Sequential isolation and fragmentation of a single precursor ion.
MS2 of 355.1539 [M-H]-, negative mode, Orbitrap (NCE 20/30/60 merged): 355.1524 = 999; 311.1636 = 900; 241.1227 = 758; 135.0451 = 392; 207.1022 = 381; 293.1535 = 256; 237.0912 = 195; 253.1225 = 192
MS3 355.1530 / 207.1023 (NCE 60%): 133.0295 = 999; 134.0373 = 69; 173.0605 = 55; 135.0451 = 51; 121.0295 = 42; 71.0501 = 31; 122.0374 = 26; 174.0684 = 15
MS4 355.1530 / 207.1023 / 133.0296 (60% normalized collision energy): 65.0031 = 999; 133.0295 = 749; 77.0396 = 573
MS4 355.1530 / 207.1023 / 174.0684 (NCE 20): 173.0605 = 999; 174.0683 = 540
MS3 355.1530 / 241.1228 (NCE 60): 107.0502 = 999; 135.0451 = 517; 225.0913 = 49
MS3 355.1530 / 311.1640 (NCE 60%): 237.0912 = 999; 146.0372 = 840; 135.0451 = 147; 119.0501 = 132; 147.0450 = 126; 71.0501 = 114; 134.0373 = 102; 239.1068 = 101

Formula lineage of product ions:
C21H23O5-, minus C9H8O2 gives C12H15O3-, minus C4H10O gives C8H5O2-
C21H23O5-, minus C9H8O2 gives C12H15O3-, minus CH5O gives C11H10O2-
C21H23O5-, minus C5H6O3 gives C16H17O2-
C21H23O5-, minus CO2 gives C20H23O3-
MolecularFormula:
C21H24O5
Predicted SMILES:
COc1cc(CCc2ccccc2)c(C(=O)O)c2c1CC(C(C)(C)O)O2
